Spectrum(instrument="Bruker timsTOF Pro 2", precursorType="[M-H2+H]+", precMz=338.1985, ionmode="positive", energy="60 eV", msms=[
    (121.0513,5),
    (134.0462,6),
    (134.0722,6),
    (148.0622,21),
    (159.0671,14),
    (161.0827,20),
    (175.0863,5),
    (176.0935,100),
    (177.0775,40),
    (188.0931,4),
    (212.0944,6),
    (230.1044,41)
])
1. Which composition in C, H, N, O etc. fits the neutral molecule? C19H25N5O
2. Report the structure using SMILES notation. Nc1nc(C2CC2)ncc1-c1noc(C2CCC3CCCCC3C2)n1
3. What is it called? 2-cyclopropyl-5-[5-(decahydronaphthalen-2-yl)-1,2,4-oxadiazol-3-yl]pyrimidin-4-amine
